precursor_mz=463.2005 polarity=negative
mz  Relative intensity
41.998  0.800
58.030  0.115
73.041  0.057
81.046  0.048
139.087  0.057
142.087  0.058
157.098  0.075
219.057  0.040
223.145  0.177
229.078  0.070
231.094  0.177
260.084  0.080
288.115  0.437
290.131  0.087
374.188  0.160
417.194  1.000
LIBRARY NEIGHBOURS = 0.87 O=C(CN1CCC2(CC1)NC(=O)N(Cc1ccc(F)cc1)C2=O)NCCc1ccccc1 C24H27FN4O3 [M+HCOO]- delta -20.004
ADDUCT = [M+HCOO]-
CANDIDATE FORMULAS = C12H30N6O10 (-0.1 ppm), C15H33Cl2FN6O2 (-0.7 ppm), C15H31N8O2PS (-1.3 ppm), C21H27FN4O4 (+1.6 ppm); 60 CHNOPSFCl formulas within 5 ppm
FORMULA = C21H27FN4O4
FRAGMENTS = 417.194 C21H26FN4O4-; 374.188 C20H25FN3O3-; 290.131 C15H17FN3O2-; 288.115 C15H15FN3O2-; 231.094 C13H12FN2O-; 223.145 C12H19N2O2-; 58.030 C2H4NO-; 41.998 CNO-
SMILES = O=C1N(Cc2ccc(F)cc2)C(=O)NC12CCN(CC(=O)NCC1CCCO1)CC2
INSTRUMENT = Orbitrap ID-X, MSn scans merged into one pseudo-MS2
COLLISION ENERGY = stepped or merged NCE 15/20/40/60
